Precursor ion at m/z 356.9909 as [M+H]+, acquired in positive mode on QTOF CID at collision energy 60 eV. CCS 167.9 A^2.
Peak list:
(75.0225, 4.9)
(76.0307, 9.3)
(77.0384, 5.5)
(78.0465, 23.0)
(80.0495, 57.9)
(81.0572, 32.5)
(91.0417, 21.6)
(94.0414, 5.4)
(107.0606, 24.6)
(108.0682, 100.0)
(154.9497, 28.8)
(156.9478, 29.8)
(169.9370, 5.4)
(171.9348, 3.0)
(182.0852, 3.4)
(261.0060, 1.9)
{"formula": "C13H13BrN2O3S", "smiles": "COc1ccc(Br)cc1S(=O)(=O)Nc1ncccc1C"}
